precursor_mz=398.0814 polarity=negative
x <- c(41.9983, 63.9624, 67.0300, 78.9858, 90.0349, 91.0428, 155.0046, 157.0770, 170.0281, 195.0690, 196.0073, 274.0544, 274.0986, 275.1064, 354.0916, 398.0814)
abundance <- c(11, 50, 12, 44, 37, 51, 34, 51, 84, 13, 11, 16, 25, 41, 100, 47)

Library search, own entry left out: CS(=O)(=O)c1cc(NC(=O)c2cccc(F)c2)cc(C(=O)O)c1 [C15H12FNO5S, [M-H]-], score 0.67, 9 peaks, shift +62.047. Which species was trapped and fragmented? [M-H]-. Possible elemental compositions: C19H17N3O5S (-0.5 ppm), C16H19Cl2F4N3 (-1.4 ppm), C10H23ClFN3O8S (+2.1 ppm); 92 CHNOPSFCl formulas within 5 ppm. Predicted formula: C19H17N3O5S. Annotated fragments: 354.0916 C18H16N3O3S-, 170.0281 C7H8NO2S-, 157.0770 C10H9N2-, 155.0046 C6H5NO2S-, 91.0428 C6H5N-, 90.0349 C6H4N-, 78.9858 CH3O2S-, 63.9624 O2S-. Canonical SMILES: CS(=O)(=O)c1cc(NC(=O)c2ccc(Cn3cccn3)cc2)cc(C(=O)O)c1. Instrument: Orbitrap ID-X, MSn scans merged into one pseudo-MS2. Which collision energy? NCE 20/30/40/60 merged.
